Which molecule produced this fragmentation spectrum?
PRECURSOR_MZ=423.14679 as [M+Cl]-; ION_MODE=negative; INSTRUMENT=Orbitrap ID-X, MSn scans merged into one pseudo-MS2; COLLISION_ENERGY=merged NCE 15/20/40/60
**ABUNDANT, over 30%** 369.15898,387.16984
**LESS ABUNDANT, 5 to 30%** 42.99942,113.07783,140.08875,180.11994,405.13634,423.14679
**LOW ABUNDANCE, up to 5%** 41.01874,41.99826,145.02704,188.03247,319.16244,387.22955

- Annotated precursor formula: C17H24BClF3N2O4-
- Determine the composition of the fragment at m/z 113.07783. C5H10BO2-
- Neutral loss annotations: ClH (hydrogen chloride) to 387.16984
- Molecular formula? C17H24BF3N2O4
- Rings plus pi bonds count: 6
- Structure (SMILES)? CC(C)CC(NC(=O)C(C)(C)NC(=O)c1ccccc1C(F)(F)F)B(O)O
